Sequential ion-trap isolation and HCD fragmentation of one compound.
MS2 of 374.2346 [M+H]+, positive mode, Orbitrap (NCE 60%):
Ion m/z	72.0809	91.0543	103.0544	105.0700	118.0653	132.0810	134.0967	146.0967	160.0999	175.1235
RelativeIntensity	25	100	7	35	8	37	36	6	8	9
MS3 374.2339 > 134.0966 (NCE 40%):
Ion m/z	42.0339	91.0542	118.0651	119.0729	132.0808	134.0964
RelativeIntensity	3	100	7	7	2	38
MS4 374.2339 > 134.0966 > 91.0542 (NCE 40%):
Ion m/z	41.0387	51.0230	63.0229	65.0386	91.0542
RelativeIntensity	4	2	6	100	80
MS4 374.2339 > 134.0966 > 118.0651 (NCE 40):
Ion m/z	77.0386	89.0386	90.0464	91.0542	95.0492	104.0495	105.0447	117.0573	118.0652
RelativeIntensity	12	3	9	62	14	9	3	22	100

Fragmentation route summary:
C23H28N5+ -(C14H16N4)-> C9H12N+ -(C2H5N)-> C7H7+
C23H28N5+ -(C14H16N4)-> C9H12N+ -(CH4)-> C8H8N+
FORMULA: C23H27N5
CLASS: Azoles / Pyrazoles
SMILES: Cc1nn(-c2ccccc2)c(C)c1C=NN1CCN(Cc2ccccc2)CC1
NAME: SANT-1
